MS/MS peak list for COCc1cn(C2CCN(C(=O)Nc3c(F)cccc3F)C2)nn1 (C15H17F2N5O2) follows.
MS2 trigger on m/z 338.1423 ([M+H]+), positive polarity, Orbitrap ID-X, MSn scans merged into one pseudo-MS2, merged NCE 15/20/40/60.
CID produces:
BEGIN PEAKS
67.054 ... 25
70.065 ... 100
94.065 ... 19
123.092 ... 29
149.071 ... 16
181.097 ... 30
209.103 ... 18
225.084 ... 39
END PEAKS
